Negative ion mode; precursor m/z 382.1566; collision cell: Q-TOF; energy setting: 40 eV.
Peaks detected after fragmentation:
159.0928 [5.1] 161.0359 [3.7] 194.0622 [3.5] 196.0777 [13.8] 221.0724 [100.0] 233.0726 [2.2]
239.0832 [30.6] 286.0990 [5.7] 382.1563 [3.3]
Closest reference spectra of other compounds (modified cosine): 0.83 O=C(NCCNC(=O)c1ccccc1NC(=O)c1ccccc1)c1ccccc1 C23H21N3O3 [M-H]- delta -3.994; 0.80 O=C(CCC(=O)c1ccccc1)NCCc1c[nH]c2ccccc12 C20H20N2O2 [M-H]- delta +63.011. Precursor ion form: [M-H]-. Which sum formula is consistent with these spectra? C24H21N3O2. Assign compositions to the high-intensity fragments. 286.0990 C18H12N3O-; 239.0832 C14H11N2O2-; 221.0724 C14H9N2O-; 196.0777 C13H10NO-; 159.0928 C10H11N2-. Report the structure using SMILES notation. O=C(Nc1ccccc1C(=O)NCCc1c[nH]c2ccccc12)c1ccccc1.
